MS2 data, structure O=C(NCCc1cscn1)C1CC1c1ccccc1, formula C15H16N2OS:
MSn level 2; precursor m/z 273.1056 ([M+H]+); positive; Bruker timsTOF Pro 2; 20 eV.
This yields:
Dominant at m/z 129.0487 [C5H9N2S+] / 145.0653 [C10H9O+] / 273.1064 [C15H17N2OS+].
Intermediate at m/z 112.0222 [C5H6NS+] / 117.0708 [C9H9+] / 127.0550 [C10H7+] / 255.0956 [C15H15N2S+].
